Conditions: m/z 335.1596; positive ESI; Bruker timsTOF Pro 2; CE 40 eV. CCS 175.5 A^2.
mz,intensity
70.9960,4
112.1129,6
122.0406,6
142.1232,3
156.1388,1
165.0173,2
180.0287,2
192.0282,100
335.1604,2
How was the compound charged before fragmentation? [M+H]+
Parent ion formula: C18H24FN2OS+
What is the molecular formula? C18H23FN2OS
Present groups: alcohol, tertiary amine, benzene ring, thiazole, aryl fluoride
Proposed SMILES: OCCC1CCCCCN1Cc1csc(-c2ccccc2F)n1
